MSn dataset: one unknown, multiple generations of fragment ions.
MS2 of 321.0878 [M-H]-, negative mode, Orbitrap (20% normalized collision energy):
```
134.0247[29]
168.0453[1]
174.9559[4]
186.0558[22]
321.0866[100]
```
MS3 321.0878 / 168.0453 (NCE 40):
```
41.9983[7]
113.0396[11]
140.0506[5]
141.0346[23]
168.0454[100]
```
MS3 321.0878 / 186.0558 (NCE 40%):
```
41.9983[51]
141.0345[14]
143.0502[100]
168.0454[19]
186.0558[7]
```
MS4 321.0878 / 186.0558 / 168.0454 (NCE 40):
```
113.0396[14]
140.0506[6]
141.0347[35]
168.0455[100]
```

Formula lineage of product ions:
C18H13N2O4-, minus C7H7NO3 gives C11H6NO-
C18H13N2O4-, minus C7H5NO2 gives C11H8NO2-, minus H2O gives C11H6NO-
{"formula": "C18H14N2O4", "smiles": "O=C(NN=Cc1ccc(O)c(O)c1)c1cc2ccccc2cc1O", "name": "Dynasore"}
